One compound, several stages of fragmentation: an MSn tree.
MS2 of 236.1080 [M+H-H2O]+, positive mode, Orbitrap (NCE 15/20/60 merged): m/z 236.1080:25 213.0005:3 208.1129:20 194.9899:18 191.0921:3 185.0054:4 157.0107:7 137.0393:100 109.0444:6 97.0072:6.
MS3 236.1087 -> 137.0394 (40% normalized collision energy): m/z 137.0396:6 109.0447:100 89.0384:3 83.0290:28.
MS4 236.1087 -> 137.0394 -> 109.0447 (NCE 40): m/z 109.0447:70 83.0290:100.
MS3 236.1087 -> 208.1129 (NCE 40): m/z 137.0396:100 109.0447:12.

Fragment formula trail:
C13H15FNO2+ -(C5H9NO)-> C8H6FO+ -(CO)-> C7H6F+
C13H15FNO2+ -(CO)-> C12H15FNO+
formula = C13H16FNO3
smiles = Cc1cc(F)ccc1C(=O)NCC(C)(C)C(=O)O
